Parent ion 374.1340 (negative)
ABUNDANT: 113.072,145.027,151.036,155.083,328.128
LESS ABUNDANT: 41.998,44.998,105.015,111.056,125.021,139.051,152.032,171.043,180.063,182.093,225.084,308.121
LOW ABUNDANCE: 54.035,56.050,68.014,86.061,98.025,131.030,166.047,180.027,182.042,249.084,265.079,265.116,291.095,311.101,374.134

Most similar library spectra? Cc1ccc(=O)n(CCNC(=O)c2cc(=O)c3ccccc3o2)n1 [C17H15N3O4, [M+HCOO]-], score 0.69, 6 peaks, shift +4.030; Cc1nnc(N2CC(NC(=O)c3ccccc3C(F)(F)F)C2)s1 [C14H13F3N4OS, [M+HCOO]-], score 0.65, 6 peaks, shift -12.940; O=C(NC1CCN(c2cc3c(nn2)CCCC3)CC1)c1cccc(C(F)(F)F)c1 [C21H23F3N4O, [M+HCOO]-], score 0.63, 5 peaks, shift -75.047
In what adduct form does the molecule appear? [M+HCOO]-
Which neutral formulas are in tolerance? C11H28N3O2PS2 (-0.8 ppm), C18H20FN3S (-1.2 ppm), C15H18F3N3O2 (+2.1 ppm), C13H23N5OS2 (+4.2 ppm), C10H19ClF3N7 (+4.7 ppm); 25 CHNOPSFCl formulas within 5 ppm
What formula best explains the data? C15H18F3N3O2
Assign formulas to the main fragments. 328.128 C15H17F3N3O2-; 145.027 C7H4F3-; 113.072 C5H9N2O-
So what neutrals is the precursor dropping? CH2O2 (formic acid from the adduct) to 328.128
Indicative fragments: 41.998 = cyanate
Assigned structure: NC(CC(=O)NCC(=O)NC1CC1)Cc1cc(F)c(F)cc1F
MS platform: Orbitrap ID-X, MSn scans merged into one pseudo-MS2
CE: merged NCE 15/20/40/60
